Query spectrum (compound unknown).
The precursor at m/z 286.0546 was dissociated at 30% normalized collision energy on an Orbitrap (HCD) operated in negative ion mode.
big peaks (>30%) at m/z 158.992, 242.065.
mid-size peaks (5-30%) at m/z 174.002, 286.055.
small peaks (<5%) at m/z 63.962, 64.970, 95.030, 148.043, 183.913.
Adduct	[M-H]-
Formula	C12H14FNO4S
Smiles	O=C(O)C1CCN(S(=O)(=O)c2ccc(F)cc2)CC1
Name	1-[(4-fluorophenyl)sulfonyl]-4-piperidinecarboxylic acid
